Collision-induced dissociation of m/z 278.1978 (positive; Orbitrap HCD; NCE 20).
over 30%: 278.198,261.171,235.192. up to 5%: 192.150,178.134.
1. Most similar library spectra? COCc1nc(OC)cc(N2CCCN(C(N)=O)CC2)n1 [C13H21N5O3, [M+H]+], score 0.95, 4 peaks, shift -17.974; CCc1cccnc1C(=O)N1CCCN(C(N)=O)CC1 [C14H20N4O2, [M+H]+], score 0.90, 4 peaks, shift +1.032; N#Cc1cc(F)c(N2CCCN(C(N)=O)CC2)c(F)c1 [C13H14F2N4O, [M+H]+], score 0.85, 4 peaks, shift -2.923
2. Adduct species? [M+H]+
3. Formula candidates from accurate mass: C14H23N5O (+0.9 ppm), C14H31NS2 (+2.6 ppm), C11H24FN5O2 (-3.2 ppm)
4. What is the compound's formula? C14H23N5O
5. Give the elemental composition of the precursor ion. C14H24N5O+
6. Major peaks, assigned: 261.171 C14H21N4O+; 235.192 C13H23N4+; 178.134 C10H16N3+
7. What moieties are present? urea; pyrimidine
8. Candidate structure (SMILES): CC(C)(C)c1ccnc(N2CCCN(C(N)=O)CC2)n1
